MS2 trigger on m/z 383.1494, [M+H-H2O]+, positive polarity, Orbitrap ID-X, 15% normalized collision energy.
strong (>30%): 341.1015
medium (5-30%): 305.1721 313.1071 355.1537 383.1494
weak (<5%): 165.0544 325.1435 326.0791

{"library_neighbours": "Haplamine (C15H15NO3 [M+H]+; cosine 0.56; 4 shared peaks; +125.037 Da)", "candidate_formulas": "C23H28O2S2 (-1.0 ppm), C17H27F3O5S (-1.1 ppm), C22H24O7 (+1.2 ppm), C19H25FO8 (-1.6 ppm), C17H25ClF4N2O2 (-3.4 ppm); 68 CHNOPSFCl formulas within 5 ppm", "formula": "C22H24O7", "np_class": "Shikimates and Phenylpropanoids; Lignans; Dibenzocyclooctadienes lignans", "smiles": "COC1=C(OC)C(=O)C23C(=C1)CC(C)C2(C)C(O)c1cc2c(c(OC)c13)OCO2", "name": "Heteroclitin G", "reported_from": "Kadsura heteroclita, Kadsura angustifolia and others"}
